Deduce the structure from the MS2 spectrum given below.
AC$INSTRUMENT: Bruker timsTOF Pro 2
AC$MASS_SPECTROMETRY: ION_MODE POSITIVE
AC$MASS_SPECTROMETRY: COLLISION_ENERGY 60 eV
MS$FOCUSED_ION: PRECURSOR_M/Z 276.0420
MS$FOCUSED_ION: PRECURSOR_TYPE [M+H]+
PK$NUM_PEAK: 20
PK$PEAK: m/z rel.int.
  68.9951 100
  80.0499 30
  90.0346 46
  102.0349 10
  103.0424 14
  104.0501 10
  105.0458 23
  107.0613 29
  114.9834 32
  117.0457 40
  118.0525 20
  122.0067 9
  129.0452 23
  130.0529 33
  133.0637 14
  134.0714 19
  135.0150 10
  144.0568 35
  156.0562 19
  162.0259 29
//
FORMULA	C10H8F3N3OS
SMILES	O=C(CSC(F)(F)F)Nc1cccc2cn[nH]c12
